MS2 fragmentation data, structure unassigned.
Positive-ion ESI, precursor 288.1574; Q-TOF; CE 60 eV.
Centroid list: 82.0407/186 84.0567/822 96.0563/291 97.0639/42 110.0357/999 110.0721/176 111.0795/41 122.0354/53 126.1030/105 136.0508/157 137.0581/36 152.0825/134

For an [M+H]+ ion, the uncharged species has mass 288.1574 - 1.0073 = 287.1501 Da.
Note: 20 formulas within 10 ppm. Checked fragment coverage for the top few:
C15H20F3NO +1.5 ppm, 100%
C10H18FN7O2 -1.7 ppm, 100%
C13H17N7O +2.3 ppm, 100%
C17H21NO3 -7.0 ppm, 100%
Coverage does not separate C13H17N7O from C17H21NO3; the formula is C13H17N7O (+2.3 ppm, RDBE 9).
Peak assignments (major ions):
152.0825 C7H10N3O+, loss of C6H8N4
136.0508 C6H6N3O+, loss of C7H12N4
110.0721 C5H8N3+, loss of C8H10N4O
110.0357 C4H4N3O+, loss of C9H14N4
96.0563 C4H6N3+, loss of C9H12N4O
84.0567 C3H6N3+, loss of C10H12N4O
82.0407 C3H4N3+, loss of C10H14N4O
Q: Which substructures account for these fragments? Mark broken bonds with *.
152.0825 *C(=O)Nc1cc(C(C)C)n[nH]1
96.0563 *Cn1ccc(N*)n1
Our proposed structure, CC(C)c1cc(NC(=O)Nc2ccn(CCC#N)n2)[nH]n1, matches the formula C13H17N7O.
